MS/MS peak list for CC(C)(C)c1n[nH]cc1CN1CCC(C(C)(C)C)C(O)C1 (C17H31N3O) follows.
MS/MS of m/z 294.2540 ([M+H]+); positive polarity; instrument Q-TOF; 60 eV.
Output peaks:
80.051; 3 / 83.061; 5 / 95.061; 25 / 109.077; 3 / 121.077; 16 / 122.085; 100 / 137.108; 19 / 140.144; 6
